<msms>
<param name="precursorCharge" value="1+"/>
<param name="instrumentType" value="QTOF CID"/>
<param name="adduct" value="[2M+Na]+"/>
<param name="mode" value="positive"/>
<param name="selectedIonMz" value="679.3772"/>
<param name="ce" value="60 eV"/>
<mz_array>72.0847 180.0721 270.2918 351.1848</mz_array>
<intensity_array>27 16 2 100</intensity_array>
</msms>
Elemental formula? C15H28N4O2S
